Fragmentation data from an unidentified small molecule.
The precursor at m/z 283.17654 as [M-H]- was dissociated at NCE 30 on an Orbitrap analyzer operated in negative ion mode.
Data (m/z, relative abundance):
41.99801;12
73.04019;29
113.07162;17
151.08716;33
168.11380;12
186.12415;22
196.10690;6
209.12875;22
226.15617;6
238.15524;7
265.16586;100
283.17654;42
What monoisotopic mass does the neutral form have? 284.1848
Give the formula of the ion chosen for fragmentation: C13H23N4O3-
For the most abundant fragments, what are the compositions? 265.16586 C13H21N4O2-; 151.08716 C8H11N2O-; 73.04019 C2H5N2O-
Give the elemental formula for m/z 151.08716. C8H11N2O-
In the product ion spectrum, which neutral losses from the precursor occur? H2O (water) to 265.16586
List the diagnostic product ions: 41.99801 = cyanate
From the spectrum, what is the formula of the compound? C13H24N4O3
Compute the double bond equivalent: 4
Which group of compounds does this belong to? Organic acids and derivatives > Carboxylic acids and derivatives > Amino acids, peptides, and analogues
functional_groups: amide, secondary amine, pyrrolidine
Can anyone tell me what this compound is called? Melanostatin
Elucidated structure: CC(C)CC(NC(=O)C1CCCN1)C(=O)NCC(N)=O
List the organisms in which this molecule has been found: Streptomyces clavifer
